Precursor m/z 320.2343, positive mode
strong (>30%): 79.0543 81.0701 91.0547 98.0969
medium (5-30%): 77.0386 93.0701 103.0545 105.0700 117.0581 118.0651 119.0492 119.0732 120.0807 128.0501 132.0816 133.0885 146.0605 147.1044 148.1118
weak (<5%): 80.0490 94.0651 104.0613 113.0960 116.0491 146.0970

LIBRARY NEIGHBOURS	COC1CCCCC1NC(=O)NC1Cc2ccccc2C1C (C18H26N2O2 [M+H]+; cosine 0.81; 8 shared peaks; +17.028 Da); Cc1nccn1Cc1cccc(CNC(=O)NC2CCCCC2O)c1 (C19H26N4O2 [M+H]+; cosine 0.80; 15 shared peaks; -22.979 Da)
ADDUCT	[M+H]+
FORMULA	C18H29N3O2
FRAGMENTS	146.0605 C9H8NO+, 98.0969 C6H12N+, 91.0547 C7H7+, 81.0701 C6H9+, 79.0543 C6H7+
DIAGNOSTIC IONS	91.0547 = benzyl/tropylium, 77.0386 = phenyl
GROUPS	methoxy; tertiary amine; urea; benzene ring
SMILES	COC1CCCCC1NC(=O)NCc1ccc(CN(C)C)cc1
INSTRUMENT	Bruker timsTOF Pro 2
COLLISION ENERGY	60 eV
